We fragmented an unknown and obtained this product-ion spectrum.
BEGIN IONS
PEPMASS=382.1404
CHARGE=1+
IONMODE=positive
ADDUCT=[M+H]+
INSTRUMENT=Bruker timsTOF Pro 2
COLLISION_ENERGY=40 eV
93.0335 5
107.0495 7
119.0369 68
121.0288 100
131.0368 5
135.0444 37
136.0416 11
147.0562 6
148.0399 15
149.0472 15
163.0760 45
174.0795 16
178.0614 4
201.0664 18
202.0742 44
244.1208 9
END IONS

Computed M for [M+H]+: 382.1404 - 1.0073 = 381.1331
Elemental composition C20H19N3O5 (+1.7 ppm, RDBE 13), picked from 116 formulas within 10 ppm.
Sub-formulas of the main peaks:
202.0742 C11H10N2O2+, loss of C9H10NO3
201.0664 C11H9N2O2+, loss of C9H11NO3
174.0795 C10H10N2O+, loss of C10H10NO4
149.0472 C8H7NO2+, loss of C12H13N2O3
135.0444 C8H7O2+, loss of C12H13N3O3
121.0288 C7H5O2+, loss of C13H15N3O3
119.0369 C7H5NO+, loss of C13H15N2O4
We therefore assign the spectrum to c1(-c2nonc2NC(=O)C2COc3ccccc3O2)ccc(OC(C)C)cc1, a compound of formula C20H19N3O5.
